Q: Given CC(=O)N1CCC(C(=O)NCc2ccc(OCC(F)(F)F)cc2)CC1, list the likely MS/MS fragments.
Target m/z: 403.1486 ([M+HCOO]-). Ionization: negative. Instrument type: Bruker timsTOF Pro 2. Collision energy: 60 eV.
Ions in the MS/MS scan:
# TALL
120.0456 [C7H6NO-], 231.1135 [C13H15N2O2-], 273.1237 [C15H17N2O3-]
# MEDIUM
118.0304, 315.1335 [C15H18F3N2O2-]
# SHORT
93.0358, 126.0915 [C7H12NO-], 147.0329 [C8H5NO2-], 175.0356
CCS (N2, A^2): 201.2
